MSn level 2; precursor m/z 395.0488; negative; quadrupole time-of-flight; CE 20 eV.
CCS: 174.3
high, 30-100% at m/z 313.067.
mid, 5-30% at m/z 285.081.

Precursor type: [M+HCOO]-. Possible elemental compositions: C13H16ClFN2O4S (+0.8 ppm), C9H14F4N4O2S2 (+3.3 ppm), C15H4F2N8O (+8.5 ppm); 134 CHNOPSFCl formulas within 10 ppm. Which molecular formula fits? C13H16ClFN2O4S. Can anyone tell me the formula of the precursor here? C14H17ClFN2O6S-. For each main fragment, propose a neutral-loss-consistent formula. 313.067 C13H14FN2O4S-. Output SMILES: Clc1cc(F)c(C)cc1S(=O)(=O)N1CCOC(C)C1C(N)=O.
